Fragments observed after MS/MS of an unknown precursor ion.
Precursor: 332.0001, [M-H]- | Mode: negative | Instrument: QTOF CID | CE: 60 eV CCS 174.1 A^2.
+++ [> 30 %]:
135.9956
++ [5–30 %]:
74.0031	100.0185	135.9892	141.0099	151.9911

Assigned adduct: [M-H]-. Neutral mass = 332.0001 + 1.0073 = 333.0074 Da.
Of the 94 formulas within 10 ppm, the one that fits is C15H9Cl2N3O2 (+0.6 ppm, RDBE 12).
Interpreting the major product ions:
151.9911 C7H3ClNO-, loss of C8H5ClN2O
141.0099 C8HN2O-, loss of C7H7Cl2NO
135.9956 C7H3ClN-, loss of C8H5ClN2O2
100.0185 C7H2N-, loss of C8H6Cl2N2O2
Bond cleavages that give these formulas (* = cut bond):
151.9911 *c1ccc(C(N)=O)c(Cl)c1
141.0099 *NC(=O)c1ccc(*)c(C#N)c1
135.9956 *c1ccc(Cl)c(C#N)c1
100.0185 *c1ccc(*)c(C#N)c1
Best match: c1cc(C(N)=O)c(Cl)cc1NC(=O)c1ccc(Cl)c(C#N)c1 [C15H9Cl2N3O2]
